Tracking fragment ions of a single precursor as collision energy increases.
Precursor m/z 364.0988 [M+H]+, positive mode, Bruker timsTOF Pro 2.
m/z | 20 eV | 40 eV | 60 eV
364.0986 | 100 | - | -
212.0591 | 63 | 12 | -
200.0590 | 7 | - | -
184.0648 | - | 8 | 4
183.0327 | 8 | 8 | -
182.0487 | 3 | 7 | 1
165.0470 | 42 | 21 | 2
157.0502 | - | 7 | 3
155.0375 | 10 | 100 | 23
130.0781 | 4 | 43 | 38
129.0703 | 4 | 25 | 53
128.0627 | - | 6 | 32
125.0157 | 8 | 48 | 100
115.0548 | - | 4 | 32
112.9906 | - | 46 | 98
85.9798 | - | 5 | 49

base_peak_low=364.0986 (C18H20Cl2N3O+); base_peak_high=125.0157 (C7H6Cl+)
{"formula": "C18H19Cl2N3O", "smiles": "C1C(Cc2ccccc2Cl)CN1C(=O)c1nc(C(C)C)ncc1Cl"}
